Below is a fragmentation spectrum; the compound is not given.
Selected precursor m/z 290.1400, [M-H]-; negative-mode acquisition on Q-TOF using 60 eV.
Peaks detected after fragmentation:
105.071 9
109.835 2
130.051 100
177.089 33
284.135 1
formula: C16H21NO4
smiles: Cc1ccc(CCCC(=O)N2CCOCC2C(=O)O)cc1
